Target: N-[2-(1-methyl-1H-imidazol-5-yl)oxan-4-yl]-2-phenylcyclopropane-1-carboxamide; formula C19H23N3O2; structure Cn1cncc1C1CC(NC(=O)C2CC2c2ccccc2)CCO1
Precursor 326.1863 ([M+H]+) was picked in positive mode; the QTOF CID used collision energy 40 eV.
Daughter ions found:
83.0611/0.28 C4H7N2+
91.0553/0.14 C7H7+
95.0592/0.12 C5H7N2+
106.0654/0.13 C7H8N+
109.0764/0.47 C6H9N2+
111.0551/0.13 C5H7N2O+
117.0702/0.19 C9H9+
127.0541/0.30 C10H7+
135.0917/0.93 C8H11N2+
145.0654/1.00 C10H9O+
165.1023/0.35 C9H13N2O+
326.1876/0.15 C19H24N3O2+
